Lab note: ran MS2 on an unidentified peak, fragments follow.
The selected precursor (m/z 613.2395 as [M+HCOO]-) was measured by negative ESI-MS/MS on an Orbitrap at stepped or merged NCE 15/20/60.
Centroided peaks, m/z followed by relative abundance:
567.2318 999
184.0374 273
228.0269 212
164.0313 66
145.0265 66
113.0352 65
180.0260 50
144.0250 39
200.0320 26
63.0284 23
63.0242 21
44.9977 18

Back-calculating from [M+HCOO]-, 613.2395 - 44.9982 yields a neutral mass of 568.2413 Da.
248 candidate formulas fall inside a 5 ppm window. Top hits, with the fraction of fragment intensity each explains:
C24H37FN8O3S2 -0.2 ppm, 99%
C30H35F2N4O3P -0.3 ppm, 99%
C20H33F4N10O3P +0.4 ppm, 99%
C29H31F3N6O3 +0.6 ppm, 99%
C29H31F3N6O3 and C24H37FN8O3S2 tie on the fragments. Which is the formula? C29H31F3N6O3 (+0.6 ppm, RDBE 16).
Explaining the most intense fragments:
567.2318 C29H30F3N6O3-, loss of formic acid from the adduct (CH2O2)
113.0352 C4H5N2O2-, loss of C26H27F3N4O3
Class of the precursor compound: Benzoic acids and derivatives
Spectrum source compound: O=C(NCC(=O)N1CCC(NC2CCC(O)(c3ccc(-c4ncccn4)cn3)CC2)C1)c1cccc(C(F)(F)F)c1, C29H31F3N6O3.
